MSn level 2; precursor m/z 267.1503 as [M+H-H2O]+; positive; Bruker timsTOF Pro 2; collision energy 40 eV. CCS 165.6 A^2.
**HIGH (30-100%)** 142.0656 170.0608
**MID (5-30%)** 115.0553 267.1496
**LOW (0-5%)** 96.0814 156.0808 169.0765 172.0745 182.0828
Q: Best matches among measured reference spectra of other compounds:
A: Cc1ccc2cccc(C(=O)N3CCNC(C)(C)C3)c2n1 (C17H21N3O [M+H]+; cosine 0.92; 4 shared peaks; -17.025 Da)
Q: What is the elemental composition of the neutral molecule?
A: C17H20N2O2
Q: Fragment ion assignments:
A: 170.0608 C11H8NO+; 169.0765 C11H9N2+; 142.0656 C10H8N+
Q: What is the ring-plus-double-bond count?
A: 9
Q: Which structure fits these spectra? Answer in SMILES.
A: Cc1ccc2cccc(C(=O)N3CCCCC3CO)c2n1
